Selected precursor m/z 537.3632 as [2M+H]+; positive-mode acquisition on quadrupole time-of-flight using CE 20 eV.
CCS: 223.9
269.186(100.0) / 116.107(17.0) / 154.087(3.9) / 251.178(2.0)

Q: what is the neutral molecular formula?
C14H24N2O3
Which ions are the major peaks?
269.186 C14H25N2O3+; 154.087 C8H12NO2+; 116.107 C6H14NO+
What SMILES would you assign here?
CC1CCN(C(=O)CCC2(C)CCC(=O)N2)CC1O
